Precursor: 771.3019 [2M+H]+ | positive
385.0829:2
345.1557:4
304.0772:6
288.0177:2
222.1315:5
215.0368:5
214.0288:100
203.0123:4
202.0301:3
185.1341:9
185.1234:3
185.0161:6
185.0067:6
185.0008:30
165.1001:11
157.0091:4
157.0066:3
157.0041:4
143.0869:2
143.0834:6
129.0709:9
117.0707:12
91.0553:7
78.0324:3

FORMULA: C20H23N3O3S
DIAGNOSTIC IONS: 91.0553 = benzyl/tropylium
NAME: 6-{1-phenyl-2-azaspiro[3.5]nonane-2-carbonyl}pyridine-3-sulfonamide
SMILES: NS(=O)(=O)c1ccc(C(=O)N2CC3(CCCCC3)C2c2ccccc2)nc1
INSTRUMENT: Bruker timsTOF Pro 2
COLLISION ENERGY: 60 eV
CCS: 278.1
